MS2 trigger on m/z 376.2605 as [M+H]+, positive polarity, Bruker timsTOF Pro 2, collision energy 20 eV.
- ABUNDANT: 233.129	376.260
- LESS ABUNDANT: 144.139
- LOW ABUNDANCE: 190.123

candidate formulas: C21H33N3O3 (+2.7 ppm), C16H31F2N7O (-6.9 ppm), C21H36ClF2N (+7.4 ppm); 22 CHNOPSFCl formulas within 10 ppm
formula: C21H33N3O3
fragments: 233.129 C13H17N2O2+; 190.123 C12H16NO+; 144.139 C8H18NO+
smiles: CCCC1(CO)CCN(C(=O)NC2CCN(c3ccccc3OC)CC2)C1
